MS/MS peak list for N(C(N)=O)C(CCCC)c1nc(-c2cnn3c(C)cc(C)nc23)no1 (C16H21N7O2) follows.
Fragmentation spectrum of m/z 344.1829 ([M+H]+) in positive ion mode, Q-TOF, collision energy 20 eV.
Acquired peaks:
86.097 / 17 = C5H12N+; 99.067 / 3 = C3H7N4+; 129.103 / 31 = C6H13N2O+; 157.098 / 3; 188.094 / 47 = C9H10N5+; 216.088 / 5 = C10H10N5O+; 256.155 / 3 = C14H18N5+; 273.182 / 3 = C14H21N6+; 284.150 / 2 = C15H18N5O+; 301.177 / 100 = C15H21N6O+; 344.183 / 10 = C16H22N7O2+
